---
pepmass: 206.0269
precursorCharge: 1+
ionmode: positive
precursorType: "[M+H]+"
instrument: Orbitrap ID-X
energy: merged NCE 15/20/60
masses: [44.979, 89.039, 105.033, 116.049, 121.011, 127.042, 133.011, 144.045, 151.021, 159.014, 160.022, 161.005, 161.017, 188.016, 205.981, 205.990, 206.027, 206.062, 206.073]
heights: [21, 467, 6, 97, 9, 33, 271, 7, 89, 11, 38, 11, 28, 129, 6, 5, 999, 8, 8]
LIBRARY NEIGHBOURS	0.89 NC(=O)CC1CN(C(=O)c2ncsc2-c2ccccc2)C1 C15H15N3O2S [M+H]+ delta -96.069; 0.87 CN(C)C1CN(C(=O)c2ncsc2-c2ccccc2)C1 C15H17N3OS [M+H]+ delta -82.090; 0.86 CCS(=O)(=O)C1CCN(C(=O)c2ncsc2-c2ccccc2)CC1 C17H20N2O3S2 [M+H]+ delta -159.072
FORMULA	C10H7NO2S
SMILES	s1cnc(C(=O)O)c1-c1ccccc1
